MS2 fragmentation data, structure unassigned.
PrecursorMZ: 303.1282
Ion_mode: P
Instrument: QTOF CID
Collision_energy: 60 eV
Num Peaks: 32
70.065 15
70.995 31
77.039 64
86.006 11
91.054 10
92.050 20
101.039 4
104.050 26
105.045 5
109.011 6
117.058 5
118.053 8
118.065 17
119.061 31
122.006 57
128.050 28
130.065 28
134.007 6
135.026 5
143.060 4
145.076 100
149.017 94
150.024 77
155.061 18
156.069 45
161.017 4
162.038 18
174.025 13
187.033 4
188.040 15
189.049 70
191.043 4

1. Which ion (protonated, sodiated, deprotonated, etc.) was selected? [M+H]+
2. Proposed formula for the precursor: C15H19N4OS+
3. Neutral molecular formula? C15H18N4OS
4. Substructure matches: amide; tertiary amine; aniline nitrogen; benzene ring; pyrrolidine; thiazole
5. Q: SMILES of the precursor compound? NC(=O)C1CCCN1Cc1csc(Nc2ccccc2)n1
